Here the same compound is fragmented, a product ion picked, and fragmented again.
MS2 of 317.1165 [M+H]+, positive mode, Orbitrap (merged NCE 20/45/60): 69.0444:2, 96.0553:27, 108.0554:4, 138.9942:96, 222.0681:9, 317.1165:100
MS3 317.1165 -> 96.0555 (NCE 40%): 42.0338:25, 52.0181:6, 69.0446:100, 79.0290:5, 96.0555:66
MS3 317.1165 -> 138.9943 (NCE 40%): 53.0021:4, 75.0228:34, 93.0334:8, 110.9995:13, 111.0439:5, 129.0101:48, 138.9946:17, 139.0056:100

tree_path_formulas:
C16H18ClN4O+ -(C12H12ClNO)-> C4H6N3+
C16H18ClN4O+ -(C9H14N4)-> C7H4ClO+
- Molecular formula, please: C16H17ClN4O
- Annotated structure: C1CN(C(=O)c2ccccc2Cl)CCC1Nc1ccncn1
